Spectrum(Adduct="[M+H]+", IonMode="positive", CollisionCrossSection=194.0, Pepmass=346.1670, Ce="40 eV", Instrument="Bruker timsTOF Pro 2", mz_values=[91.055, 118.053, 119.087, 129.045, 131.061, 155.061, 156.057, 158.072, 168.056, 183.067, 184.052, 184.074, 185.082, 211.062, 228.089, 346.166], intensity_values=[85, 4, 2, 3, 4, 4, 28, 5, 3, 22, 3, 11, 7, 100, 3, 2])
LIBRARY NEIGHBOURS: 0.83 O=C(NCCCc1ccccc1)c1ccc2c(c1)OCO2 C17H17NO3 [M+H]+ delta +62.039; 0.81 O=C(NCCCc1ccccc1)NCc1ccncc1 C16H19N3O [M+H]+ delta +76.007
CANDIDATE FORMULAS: C20H19N5O (+2.2 ppm), C12H23N7O3S (+4.1 ppm), C18H29Cl2NO (-8.4 ppm); 47 CHNOPSFCl formulas within 10 ppm
FORMULA: C20H19N5O
FRAGMENTS: 211.062 C11H7N4O+, 185.082 C10H9N4+, 183.067 C10H7N4+, 156.057 C9H6N3+, 91.055 C7H7+
SMILES: CC(CNC(=O)c1ccc(-n2ncc(C#N)c2N)cc1)c1ccccc1
NAME: 4-(5-amino-4-cyano-1H-pyrazol-1-yl)-N-(2-phenylpropyl)benzamide
